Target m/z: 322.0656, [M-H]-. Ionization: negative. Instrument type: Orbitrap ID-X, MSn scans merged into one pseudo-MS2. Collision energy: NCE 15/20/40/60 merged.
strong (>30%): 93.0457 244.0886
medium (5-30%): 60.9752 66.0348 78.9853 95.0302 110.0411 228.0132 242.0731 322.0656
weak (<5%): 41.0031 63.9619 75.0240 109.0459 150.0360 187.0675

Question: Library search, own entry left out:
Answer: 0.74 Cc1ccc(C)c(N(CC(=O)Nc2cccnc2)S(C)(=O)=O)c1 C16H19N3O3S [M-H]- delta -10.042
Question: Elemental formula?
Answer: C14H14FN3O3S
Question: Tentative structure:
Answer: CS(=O)(=O)N(CC(=O)Nc1cccnc1)c1cccc(F)c1
